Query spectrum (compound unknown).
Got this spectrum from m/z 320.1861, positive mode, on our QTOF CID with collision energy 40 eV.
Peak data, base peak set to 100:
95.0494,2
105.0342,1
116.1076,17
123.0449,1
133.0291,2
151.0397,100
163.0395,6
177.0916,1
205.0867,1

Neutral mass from [M+H]+: 320.1861 - 1.0073 = 319.1788 Da.
My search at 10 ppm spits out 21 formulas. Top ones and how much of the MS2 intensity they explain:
C11H25N7O2S -0.7 ppm, 99%
C18H25NO4 +1.5 ppm, 100%
C13H26ClN5O2 +4.1 ppm, 96%
C16H22FN5O -6.3 ppm, 97%
The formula C18H25NO4 best accounts for the observed fragments, at +1.5 ppm and RDBE 7.
Subformula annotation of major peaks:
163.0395 C9H7O3+, loss of C9H19NO
151.0397 C8H7O3+, loss of C10H19NO
116.1076 C6H14NO+, loss of C12H12O3
Observed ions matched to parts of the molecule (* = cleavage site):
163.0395 *COc1cc(OC)ccc1C(*)=O
151.0397 *Oc1cc(OC)ccc1C(*)=O
116.1076 *N1CCOCCC1C
We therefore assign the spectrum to COc1ccc(C(=O)N2CCOCCC2C)c(OCC2CC2)c1, a compound of formula C18H25NO4.
